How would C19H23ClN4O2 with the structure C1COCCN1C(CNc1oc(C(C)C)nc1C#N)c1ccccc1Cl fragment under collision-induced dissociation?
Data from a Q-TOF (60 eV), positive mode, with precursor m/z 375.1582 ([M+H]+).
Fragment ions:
88.0763 62 C4H10NO+
93.0089 100 C4HN2O+
125.0159 21 C7H6Cl+
135.0561 18 C7H7N2O+
137.0164 23 C8H6Cl+
140.0502 53
141.0576 35 C10H7N+
149.0160 46 C9H6Cl+
155.0613 78
162.0115 42 C9H5ClN+
164.0271 16 C9H7ClN+
272.0587 25 C14H11ClN3O+
